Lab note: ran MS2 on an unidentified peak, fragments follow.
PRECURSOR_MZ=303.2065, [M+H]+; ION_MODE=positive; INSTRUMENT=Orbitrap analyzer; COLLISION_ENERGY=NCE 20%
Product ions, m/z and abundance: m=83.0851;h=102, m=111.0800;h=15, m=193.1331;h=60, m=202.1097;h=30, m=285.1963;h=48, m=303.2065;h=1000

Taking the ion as [M+H]+, the neutral mass is 303.2065 - 1.0073 = 302.1992 Da.
Entry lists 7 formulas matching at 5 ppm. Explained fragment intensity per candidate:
C18H26N2O2 -0.7 ppm, 100%
C13H27ClN6 +2.2 ppm, 76%
C11H23FN8O +4.4 ppm, 81%
Given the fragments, C18H26N2O2 is the most plausible formula (-0.7 ppm; RDBE 7).
Candidate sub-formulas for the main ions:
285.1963 C18H25N2O+, loss of water (H2O)
202.1097 C12H14N2O+, loss of C6H13O
193.1331 C11H17N2O+, loss of C7H10O
83.0851 C6H11+, loss of C12H16N2O2
Explained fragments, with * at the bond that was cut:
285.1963 *CCN(CC*)c1ccc(C)cc1NC(=O)C1CCCCC1
193.1331 *Nc1cc(C)ccc1N1CCOCC1
83.0851 *C1CCCCC1
Best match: Cc1ccc(N2CCOCC2)c(NC(=O)C2CCCCC2)c1 [C18H26N2O2]
